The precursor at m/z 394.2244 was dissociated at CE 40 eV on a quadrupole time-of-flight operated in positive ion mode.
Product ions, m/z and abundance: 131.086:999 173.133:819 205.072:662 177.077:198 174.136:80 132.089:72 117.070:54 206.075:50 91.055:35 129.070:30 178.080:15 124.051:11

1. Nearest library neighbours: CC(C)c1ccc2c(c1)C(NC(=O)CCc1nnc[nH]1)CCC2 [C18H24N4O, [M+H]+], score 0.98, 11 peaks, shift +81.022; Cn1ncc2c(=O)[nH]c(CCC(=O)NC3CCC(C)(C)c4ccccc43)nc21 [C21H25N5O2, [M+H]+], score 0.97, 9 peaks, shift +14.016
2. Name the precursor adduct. [M+H]+
3. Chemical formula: C22H27N5O2
4. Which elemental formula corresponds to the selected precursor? C22H28N5O2+
5. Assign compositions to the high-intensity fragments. 205.072 C9H9N4O2+, 177.077 C8H9N4O+, 173.133 C13H17+, 131.086 C10H11+, 117.070 C9H9+
6. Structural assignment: CC(C)c1ccc2c(c1)C(NC(=O)CCc1nc3c(cnn3C)c(=O)[nH]1)CCC2
